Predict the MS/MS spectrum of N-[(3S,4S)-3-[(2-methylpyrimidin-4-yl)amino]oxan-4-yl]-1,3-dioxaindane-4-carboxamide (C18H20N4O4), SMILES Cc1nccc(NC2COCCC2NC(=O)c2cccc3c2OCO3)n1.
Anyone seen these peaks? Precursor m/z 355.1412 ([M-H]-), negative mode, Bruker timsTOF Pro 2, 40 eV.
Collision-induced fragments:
233.105:503 160.086:38 121.029:32
108.057:242 91.019:1000
CCS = 187.7
